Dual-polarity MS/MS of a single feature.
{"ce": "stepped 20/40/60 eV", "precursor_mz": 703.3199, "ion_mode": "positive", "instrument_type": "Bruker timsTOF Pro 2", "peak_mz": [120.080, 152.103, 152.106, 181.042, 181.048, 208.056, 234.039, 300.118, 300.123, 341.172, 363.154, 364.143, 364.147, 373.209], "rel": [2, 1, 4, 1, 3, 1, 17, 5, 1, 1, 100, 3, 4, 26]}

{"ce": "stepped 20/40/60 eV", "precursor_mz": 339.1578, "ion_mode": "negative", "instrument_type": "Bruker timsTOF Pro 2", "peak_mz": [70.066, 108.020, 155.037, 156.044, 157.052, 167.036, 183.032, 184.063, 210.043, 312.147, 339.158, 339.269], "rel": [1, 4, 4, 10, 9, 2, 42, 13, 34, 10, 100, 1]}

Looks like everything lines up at 340.1653 from 703.3199 as [2M+Na]+, 340.1651 from 339.1578 as [M-H]- neutral.
formula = C17H20N6O2
fragments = from the [M-H]- precursor, 312.147 C16H18N5O2-, 210.043 C10H4N5O-, 184.063 C9H6N5-, 183.032 C9H3N4O-, 157.052 C8H5N4-
smiles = N#Cc1cccnc1-n1cc(NC(=O)N(CCCO)C2CCC2)cn1
name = 1-[1-(3-cyanopyridin-2-yl)-1H-pyrazol-4-yl]-3-cyclobutyl-3-(3-hydroxypropyl)urea
